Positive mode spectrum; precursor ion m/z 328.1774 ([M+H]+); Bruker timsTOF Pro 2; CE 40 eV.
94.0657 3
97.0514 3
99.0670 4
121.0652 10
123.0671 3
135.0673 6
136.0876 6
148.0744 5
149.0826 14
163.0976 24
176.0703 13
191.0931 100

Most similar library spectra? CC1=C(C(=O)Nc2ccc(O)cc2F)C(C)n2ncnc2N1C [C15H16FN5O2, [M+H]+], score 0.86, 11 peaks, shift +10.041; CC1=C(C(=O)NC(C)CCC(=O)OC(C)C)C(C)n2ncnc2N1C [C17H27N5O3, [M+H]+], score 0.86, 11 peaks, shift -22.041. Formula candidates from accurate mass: C17H21N5O2 (+1.8 ppm), C13H26FNO7 (+2.4 ppm), C9H25N7O4S (+3.8 ppm), C14H31ClNO3P (-8.8 ppm), C10H26N5O5P (+9.1 ppm); 30 CHNOPSFCl formulas within 10 ppm. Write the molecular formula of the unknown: C17H21N5O2. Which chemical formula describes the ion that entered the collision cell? C17H22N5O2+. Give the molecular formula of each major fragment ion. 191.0931 C9H11N4O+; 163.0976 C8H11N4+; 149.0826 C7H9N4+; 148.0744 C9H10NO+; 136.0876 C7H10N3+; 135.0673 C6H7N4+; 121.0652 C8H9O+; 99.0670 C3H7N4+. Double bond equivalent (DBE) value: 10. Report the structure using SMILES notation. CC1=C(C(=O)NCCOc2ccccc2)C(C)n2ncnc2N1C. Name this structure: 4,5,7-trimethyl-N-(2-phenoxyethyl)-4H,7H-[1,2,4]triazolo[1,5-a]pyrimidine-6-carboxamide.
